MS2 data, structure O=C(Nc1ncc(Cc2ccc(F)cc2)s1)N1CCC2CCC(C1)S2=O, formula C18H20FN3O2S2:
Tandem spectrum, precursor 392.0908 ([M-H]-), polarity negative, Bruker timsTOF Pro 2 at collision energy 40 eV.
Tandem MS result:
big peaks, > 30 %:
207.040 140.054 97.993
mid-size peaks, 5–30 %:
342.108 180.029 173.052
small peaks, ≤ 5 %:
392.090 208.055 206.032 166.034 146.041 85.011
